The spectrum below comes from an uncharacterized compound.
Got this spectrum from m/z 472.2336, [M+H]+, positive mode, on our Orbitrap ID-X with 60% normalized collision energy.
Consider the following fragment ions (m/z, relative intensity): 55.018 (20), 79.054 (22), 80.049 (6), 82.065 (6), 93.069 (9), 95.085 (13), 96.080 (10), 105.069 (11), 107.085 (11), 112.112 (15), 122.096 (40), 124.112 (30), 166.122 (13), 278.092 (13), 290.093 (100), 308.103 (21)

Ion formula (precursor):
C27H30N5O3+
Loss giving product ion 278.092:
C11H18N2O
Top-ranked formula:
C27H29N5O3
What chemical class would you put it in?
Benzene and substituted derivatives / Diphenylethers
Which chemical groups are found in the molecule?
amide, aniline nitrogen, benzene ring, piperidine, pyrazole
Best-matching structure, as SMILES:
C=CC(=O)N1CCC(C2CCNc3c(C(N)=O)c(-c4ccc(Oc5ccccc5)cc4)nn32)CC1
Which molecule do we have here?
Zanubrutinib
